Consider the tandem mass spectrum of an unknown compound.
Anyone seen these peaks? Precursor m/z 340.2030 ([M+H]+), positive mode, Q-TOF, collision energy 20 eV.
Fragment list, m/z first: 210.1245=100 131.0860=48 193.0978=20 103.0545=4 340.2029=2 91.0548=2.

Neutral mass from [M+H]+: 340.2030 - 1.0073 = 339.1957 Da.
Taking C20H25N3O2 from the 27 candidates at 10 ppm (+3.1 ppm error, RDBE 10).
Interpretation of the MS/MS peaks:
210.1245 C10H16N3O2+, loss of C10H10
193.0978 C10H13N2O2+, loss of C10H13N
131.0860 C10H11+, loss of C10H15N3O2
103.0545 C8H7+, loss of C12H19N3O2
The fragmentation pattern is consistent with O=C(CCc1nnc(C2CCCC2)o1)NC1(c2ccccc2)CCC1, formula C20H25N3O2.
